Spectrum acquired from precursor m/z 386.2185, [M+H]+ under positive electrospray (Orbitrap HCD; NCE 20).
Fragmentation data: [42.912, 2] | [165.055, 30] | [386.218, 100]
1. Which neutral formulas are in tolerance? C16H32FNO8 (+0.1 ppm), C20H27N5O3 (-0.4 ppm), C11H29FN9O3P (-0.7 ppm), C17H31ClF3N3O (+1.2 ppm); 25 CHNOPSFCl formulas within 5 ppm
2. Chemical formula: C20H27N5O3
3. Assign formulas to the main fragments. 165.055 C9H9O3+
4. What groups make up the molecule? amide; methoxy; benzene ring; piperazine; pyrimidine
5. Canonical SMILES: CCNc1cc(C)nc(N2CCN(C(=O)c3ccc(OC)c(OC)c3)CC2)n1
